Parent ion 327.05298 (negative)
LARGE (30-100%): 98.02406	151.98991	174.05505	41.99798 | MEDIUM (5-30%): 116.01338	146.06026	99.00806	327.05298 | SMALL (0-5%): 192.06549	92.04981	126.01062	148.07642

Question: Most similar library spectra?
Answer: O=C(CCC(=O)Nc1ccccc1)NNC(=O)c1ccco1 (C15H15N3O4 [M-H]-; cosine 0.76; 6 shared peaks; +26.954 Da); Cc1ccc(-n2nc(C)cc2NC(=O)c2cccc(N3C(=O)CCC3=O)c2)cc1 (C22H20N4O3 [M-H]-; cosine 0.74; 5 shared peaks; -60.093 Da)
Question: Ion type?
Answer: [M-H]-
Question: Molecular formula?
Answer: C17H13ClN2O3
Question: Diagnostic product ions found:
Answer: 41.99798 = cyanate
Question: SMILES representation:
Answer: c1cc(C(=O)Nc2ccc(Cl)cc2)ccc1N1C(=O)CCC1=O
Question: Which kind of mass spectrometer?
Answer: Orbitrap ID-X
Question: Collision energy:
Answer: NCE 60
